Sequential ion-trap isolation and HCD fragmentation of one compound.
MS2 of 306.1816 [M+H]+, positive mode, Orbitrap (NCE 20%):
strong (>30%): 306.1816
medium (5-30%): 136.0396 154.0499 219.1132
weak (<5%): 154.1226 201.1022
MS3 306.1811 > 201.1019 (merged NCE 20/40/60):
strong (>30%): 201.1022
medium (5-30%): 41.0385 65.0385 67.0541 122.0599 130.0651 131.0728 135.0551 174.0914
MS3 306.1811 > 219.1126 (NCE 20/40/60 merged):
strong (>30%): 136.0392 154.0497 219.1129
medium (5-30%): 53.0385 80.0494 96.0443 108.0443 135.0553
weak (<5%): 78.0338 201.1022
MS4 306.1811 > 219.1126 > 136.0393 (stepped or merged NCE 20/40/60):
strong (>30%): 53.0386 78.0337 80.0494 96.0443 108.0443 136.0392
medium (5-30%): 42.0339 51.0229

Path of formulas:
C16H24N3O3+ -(C4H11NO2)-> C12H13N2O+
C16H24N3O3+ -(C4H9NO)-> C12H15N2O2+ -(C5H9N)-> C7H6NO2+
State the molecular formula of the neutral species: C16H23N3O3
Annotation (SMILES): Cn1cccc(C(=O)NCC2(N3CCOCC3)CCC2)c1=O
Library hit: 1-methyl-N-{[1-(morpholin-4-yl)cyclobutyl]methyl}-2-oxo-1,2-dihydropyridine-3-carboxamide
